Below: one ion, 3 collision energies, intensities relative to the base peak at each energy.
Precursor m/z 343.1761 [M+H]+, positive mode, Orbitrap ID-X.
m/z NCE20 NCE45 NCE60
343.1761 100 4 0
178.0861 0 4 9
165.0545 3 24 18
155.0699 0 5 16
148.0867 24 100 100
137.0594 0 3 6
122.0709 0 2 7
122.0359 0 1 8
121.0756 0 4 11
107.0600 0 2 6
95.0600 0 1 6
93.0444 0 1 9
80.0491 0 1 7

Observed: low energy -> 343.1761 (C18H23N4O3+) base peak; high energy -> 148.0867 (C8H10N3+) base peak.
Major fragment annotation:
165.0545 C9H9O3+; 148.0867 C8H10N3+; 121.0756 C7H9N2+
Elemental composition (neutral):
C18H22N4O3
Structure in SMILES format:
c1cc(N2CC(N(C)C(=O)c3cc(OC)cc(OC)c3)C2)nnc1C
Name:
3,5-dimethoxy-N-methyl-N-[1-(6-methylpyridazin-3-yl)azetidin-3-yl]benzamide
